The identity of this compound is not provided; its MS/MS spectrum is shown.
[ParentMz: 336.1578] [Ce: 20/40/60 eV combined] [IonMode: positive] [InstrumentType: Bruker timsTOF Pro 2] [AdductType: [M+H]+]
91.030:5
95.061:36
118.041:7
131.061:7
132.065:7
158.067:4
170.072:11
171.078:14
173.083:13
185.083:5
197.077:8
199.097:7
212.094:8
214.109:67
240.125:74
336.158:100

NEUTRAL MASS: 335.1495
PRECURSOR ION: C17H18N7O+
FRAGMENTS: 240.125 C13H14N5+; 214.109 C11H12N5+; 212.094 C11H10N5+; 170.072 C10H8N3+; 118.041 C6H4N3+; 95.061 C5H7N2+
FORMULA: C17H17N7O
RDBE: 13
GROUPS: pyridine, imidazole, pyrazole
SMILES: c1cncn1C(C)c1nc(-c2ccc(-n3nc(C)cc3C)nc2)no1
NAME: 2-(3,5-dimethyl-1H-pyrazol-1-yl)-5-{5-[1-(1H-imidazol-1-yl)ethyl]-1,2,4-oxadiazol-3-yl}pyridine
